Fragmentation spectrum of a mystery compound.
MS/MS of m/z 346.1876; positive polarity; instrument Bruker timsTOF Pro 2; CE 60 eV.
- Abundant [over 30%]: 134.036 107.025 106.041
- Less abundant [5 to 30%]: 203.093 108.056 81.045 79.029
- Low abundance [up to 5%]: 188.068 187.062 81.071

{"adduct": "[M+H]+", "formula": "C17H23N5O3", "smiles": "CC(C)c1nnc2ccc(NC(=O)NC3CCC(C(=O)O)CC3)cn12"}
